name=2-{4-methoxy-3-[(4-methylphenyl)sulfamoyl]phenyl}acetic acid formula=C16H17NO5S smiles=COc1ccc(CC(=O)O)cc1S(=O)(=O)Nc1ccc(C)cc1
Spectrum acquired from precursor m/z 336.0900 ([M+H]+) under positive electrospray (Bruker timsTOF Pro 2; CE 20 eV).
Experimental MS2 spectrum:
Ion m/z, rel_int
106.066, 53
107.073, 100
121.066, 74
122.061, 19
170.028, 51
188.035, 35
336.091, 15
Collision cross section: 170.9
